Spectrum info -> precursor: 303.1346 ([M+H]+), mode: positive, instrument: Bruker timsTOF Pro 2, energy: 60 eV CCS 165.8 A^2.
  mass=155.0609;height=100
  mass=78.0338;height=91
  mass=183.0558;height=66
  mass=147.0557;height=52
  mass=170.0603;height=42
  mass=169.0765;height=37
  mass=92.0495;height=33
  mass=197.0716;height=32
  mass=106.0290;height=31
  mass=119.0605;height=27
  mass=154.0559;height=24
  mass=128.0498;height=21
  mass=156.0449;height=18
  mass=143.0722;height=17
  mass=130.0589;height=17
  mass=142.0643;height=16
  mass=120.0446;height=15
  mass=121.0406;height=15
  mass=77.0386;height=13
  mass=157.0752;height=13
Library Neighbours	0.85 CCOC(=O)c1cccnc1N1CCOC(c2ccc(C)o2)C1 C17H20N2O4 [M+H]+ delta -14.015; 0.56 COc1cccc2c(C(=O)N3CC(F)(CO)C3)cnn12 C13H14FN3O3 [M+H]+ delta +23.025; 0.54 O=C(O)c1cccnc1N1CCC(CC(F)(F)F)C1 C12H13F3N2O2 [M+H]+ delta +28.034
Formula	C16H18N2O4
Precursor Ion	C16H19N2O4+
Smiles	O=C(OC)c1cccnc1N1CCOC(c2ccc(C)o2)C1
Name	methyl 2-[2-(5-methylfuran-2-yl)morpholin-4-yl]pyridine-3-carboxylate
